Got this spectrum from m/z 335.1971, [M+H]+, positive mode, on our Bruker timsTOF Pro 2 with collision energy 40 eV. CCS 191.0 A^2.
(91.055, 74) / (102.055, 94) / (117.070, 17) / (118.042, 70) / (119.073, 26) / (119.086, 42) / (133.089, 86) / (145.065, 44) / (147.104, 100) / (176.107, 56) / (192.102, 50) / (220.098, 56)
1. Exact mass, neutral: 334.1893
2. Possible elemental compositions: C18H26N2O4 (+1.7 ppm), C11H23F5N6 (-1.8 ppm), C16H31O5P (-3.3 ppm), C13H27ClN6O2 (+4.3 ppm), C16H23FN6O (-5.7 ppm); 28 CHNOPSFCl formulas within 10 ppm
3. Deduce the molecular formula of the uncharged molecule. C18H26N2O4
4. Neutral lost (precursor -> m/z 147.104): C8H14NO4
5. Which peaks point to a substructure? 91.055 = benzyl/tropylium
6. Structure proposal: CC1CN(Cc2ccc(C(=O)N(C)C(C)C(=O)O)cc2)CC(C)O1
7. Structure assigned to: 2-(1-{4-[(2,6-dimethylmorpholin-4-yl)methyl]phenyl}-N-methylformamido)propanoic acid
